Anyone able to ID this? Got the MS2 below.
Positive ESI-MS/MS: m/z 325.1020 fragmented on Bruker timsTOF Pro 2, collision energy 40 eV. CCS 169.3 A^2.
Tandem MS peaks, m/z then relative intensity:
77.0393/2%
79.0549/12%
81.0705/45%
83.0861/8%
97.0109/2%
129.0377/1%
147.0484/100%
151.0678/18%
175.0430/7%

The [M+H]+ assignment implies a neutral mass of 325.1020 - 1.0073 = 324.0947 Da.
Elemental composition C15H17FN2O3S (+1.0 ppm, RDBE 8), picked from 73 formulas within 10 ppm.
What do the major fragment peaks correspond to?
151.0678 C8H8FN2+, loss of C7H10O3S
147.0484 C6H11O2S+, loss of C9H7FN2O
83.0861 C6H11+, loss of C9H7FN2O3S
81.0705 C6H9+, loss of C9H9FN2O3S
Best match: Cc1ccc(F)c(-c2noc(CC3CCCS(=O)(=O)C3)n2)c1 [C15H17FN2O3S]
